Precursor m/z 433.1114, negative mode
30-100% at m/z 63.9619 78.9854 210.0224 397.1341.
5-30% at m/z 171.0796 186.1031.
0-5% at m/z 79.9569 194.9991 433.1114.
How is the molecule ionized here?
[M+Cl]-
Monoisotopic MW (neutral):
398.1413
Neutral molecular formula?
C20H22N4O3S
Assign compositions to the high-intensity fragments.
397.1341 C20H21N4O3S-, 210.0224 C9H8NO3S-, 78.9854 CH3O2S-
Structure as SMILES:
Cc1nn(C)c(NC(=O)Nc2ccc(CS(C)(=O)=O)cc2)c1-c1ccccc1
Instrument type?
Orbitrap ID-X
Which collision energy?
NCE 15/20/60 merged
